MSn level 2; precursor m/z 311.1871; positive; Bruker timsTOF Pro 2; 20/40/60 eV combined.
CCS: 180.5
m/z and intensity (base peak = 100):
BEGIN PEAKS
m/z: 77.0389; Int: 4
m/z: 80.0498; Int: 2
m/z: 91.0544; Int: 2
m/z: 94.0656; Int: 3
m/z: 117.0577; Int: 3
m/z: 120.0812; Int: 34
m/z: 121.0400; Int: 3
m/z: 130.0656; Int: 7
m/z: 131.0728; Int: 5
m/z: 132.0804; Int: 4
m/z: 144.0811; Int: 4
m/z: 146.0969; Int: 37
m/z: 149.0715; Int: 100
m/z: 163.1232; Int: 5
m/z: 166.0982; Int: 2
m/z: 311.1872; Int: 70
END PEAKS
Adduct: [M+H]+
Formula: C18H22N4O
Smiles: O=C(c1[nH]nc2c1CCCC2)N1CCCC(c2ccncc2)C1
